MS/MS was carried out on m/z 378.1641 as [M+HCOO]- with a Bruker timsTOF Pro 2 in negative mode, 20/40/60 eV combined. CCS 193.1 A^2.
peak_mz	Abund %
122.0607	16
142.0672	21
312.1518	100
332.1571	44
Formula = C18H21F2N3O
Precursor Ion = C19H22F2N3O3-
Smiles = Cc1cc(-n2cccn2)ccc1CNC(=O)CC1CCC(F)(F)C1
